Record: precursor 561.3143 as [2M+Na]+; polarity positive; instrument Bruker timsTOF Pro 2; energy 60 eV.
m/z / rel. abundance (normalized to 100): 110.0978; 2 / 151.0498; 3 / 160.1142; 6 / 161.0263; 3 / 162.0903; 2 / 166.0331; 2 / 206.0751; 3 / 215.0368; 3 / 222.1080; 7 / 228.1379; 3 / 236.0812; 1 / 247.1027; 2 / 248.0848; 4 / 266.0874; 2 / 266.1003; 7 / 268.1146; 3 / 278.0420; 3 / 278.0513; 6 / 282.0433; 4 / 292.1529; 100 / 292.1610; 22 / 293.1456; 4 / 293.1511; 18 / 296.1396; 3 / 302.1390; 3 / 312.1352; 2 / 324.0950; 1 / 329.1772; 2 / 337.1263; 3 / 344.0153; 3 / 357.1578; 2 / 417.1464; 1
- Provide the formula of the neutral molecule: C14H23NO4
- Peak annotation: 292.1529 C14H23NNaO4+; 222.1080 C10H17NNaO3+
- Compound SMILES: C(C)OC1CC1C(=O)N1CCCC(CCC(=O)O)C1
